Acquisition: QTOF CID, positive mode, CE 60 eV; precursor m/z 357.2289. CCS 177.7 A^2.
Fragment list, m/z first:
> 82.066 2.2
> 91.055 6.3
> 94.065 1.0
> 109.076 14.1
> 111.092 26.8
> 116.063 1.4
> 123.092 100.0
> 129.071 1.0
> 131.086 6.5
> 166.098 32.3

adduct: [M+H]+
formula: C20H28N4O2
smiles: Cc1nn(C)c(C)c1CNC(=O)N1CCOC(CCc2ccccc2)C1
